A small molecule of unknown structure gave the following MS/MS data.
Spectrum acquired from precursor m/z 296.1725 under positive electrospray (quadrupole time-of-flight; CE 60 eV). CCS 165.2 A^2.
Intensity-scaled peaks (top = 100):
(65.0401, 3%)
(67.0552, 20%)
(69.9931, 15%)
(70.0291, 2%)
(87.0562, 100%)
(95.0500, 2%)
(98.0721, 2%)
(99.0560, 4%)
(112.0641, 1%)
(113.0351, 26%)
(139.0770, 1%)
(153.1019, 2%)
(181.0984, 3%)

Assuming [M+H]+, subtracting the adduct gives 296.1725 - 1.0073 = 295.1652 Da for the neutral.
Only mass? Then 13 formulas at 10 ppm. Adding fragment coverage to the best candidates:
C10H22FN5O4 -1.2 ppm, 76%
C13H21N5O3 +2.7 ppm, 100%
C11H26N3O4P -2.9 ppm, 73%
C8H22ClN9O +5.6 ppm, 73%
C8H19F2N9O -9.6 ppm, 90%
Evidence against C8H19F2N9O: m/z 181.0984 is matched only by C9H13N2O2+ from C13H21N5O3.
On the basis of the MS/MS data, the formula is C13H21N5O3 (+2.7 ppm; 6 rings and double bonds).
Top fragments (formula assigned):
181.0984 C9H13N2O2+, loss of C4H9N3O
113.0351 C4H5N2O2+, loss of C9H17N3O
99.0560 C4H7N2O+, loss of C9H15N3O2
87.0562 C3H7N2O+, loss of C10H15N3O2
67.0552 C5H7+, loss of C8H15N5O3
Give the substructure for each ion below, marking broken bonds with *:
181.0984 *CCNC(=O)NC1CCC(C(*)=O)C1
87.0562 *CCNC(=O)N*
67.0552 *C1CCC(*)C1
Taken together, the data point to CCc1nncn1CCNC(=O)NC1CCC(C(=O)O)C1 (C13H21N5O3).
